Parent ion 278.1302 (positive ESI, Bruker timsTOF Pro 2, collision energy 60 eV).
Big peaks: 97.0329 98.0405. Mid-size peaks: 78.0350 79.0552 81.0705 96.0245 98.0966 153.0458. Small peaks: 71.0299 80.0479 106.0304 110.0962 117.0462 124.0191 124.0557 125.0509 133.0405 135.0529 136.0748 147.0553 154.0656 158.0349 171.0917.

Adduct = [M+H]+
Neutral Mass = 277.1227
Precursor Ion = C14H17FN3O2+
Fragments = 153.0458 C7H6FN2O+; 125.0509 C6H6FN2+; 98.0966 C6H12N+; 98.0405 C5H5FN+; 97.0329 C5H4FN+; 96.0245 C5H3FN+; 81.0705 C6H9+
Formula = C14H16FN3O2
Rdbe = 8
Groups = amide, lactam, pyridine, piperazine, aryl fluoride
Smiles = O=C1CN(C(=O)c2ccncc2F)C2CCCCC2N1
